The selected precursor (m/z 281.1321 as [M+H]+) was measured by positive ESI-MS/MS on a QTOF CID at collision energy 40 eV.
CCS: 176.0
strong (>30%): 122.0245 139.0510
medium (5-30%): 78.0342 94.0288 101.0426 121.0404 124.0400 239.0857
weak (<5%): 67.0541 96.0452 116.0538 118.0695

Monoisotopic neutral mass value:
280.1245
Formula, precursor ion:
C14H21N2O2S+
Annotate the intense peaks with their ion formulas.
239.0857 C11H15N2O2S+; 139.0510 C6H7N2O2+; 124.0400 C6H6NO2+; 122.0245 C6H4NO2+; 121.0404 C6H5N2O+; 101.0426 C5H9S+; 94.0288 C5H4NO+; 78.0342 C5H4N+
Which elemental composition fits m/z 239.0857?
C11H15N2O2S+
Which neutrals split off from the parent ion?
C3H6 (propene) to 239.0857
Q: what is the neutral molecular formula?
C14H20N2O2S
Determine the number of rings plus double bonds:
6
Please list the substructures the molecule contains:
amide; thioether; pyridine
Canonical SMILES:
c1cc(OC(C)C)ncc1C(=O)NC1CCSCC1
